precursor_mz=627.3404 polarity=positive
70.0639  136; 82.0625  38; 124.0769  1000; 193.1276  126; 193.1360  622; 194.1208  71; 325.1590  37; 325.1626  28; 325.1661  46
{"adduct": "[2M+Na]+", "formula": "C16H22N4O2", "fragments": "124.0769 C7H10NO+; 82.0625 C3H9NNa+; 70.0639 C4H8N+", "groups": "tertiary amine, pyrrolidine", "smiles": "n1oc(C2CC2)nc1C1CCCN1Cc1ncc(C(C)C)o1", "instrument": "Bruker timsTOF Pro 2", "collision_energy": "60 eV", "ccs": "248.0"}
